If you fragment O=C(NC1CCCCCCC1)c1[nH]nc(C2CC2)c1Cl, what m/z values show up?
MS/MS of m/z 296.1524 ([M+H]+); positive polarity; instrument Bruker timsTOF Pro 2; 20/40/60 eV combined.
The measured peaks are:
69.0702 (6)
77.0388 (22)
86.9996 (2)
169.0170 (100)
186.0436 (63)
296.1531 (17)
CCS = 172.2
